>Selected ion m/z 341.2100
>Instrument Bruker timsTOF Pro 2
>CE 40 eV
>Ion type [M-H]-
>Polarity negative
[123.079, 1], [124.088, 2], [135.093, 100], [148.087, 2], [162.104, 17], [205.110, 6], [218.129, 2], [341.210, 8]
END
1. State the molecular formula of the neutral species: C18H26N6O
2. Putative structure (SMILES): CC(C)c1nnc2n1CC(NC(=O)c1cnc(C(C)(C)C)nc1)CC2
3. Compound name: 2-tert-butyl-N-[3-(propan-2-yl)-5H,6H,7H,8H-[1,2,4]triazolo[4,3-a]pyridin-6-yl]pyrimidine-5-carboxamide
